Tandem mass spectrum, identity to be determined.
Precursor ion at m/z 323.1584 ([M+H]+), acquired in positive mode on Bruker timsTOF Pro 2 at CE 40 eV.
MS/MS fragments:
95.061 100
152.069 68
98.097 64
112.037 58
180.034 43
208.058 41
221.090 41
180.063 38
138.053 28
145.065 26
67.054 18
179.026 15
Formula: C14H21F3N2O3
Smiles: CN(CC1CC(O)C1)C(=O)C1CCCN(CC(F)(F)F)C1=O
Name: N-methyl-2-oxo-N-{[(1s,3s)-3-hydroxycyclobutyl]methyl}-1-(2,2,2-trifluoroethyl)piperidine-3-carboxamide
